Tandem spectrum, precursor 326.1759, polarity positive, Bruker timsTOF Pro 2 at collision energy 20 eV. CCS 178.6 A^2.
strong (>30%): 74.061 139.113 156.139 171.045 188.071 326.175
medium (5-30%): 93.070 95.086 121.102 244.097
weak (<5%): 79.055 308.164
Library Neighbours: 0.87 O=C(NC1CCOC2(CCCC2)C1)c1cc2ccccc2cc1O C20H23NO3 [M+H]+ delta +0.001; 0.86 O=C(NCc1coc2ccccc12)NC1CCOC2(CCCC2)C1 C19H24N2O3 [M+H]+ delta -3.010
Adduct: [M+H]+
Neutral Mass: 325.1678
Candidate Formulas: C20H23NO3 (+2.6 ppm), C10H24FN7O2S (-3.1 ppm), C14H25F2NO5 (-4.5 ppm), C18H20FN5 (-5.1 ppm), C14H28ClNO5 (+9.3 ppm); 29 CHNOPSFCl formulas within 10 ppm
Formula: C20H23NO3
Precursor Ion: C20H24NO3+
Groups: amide; phenol; benzene ring
Smiles: O=C(NC1CCOC2(CCCC2)C1)c1ccc2ccccc2c1O
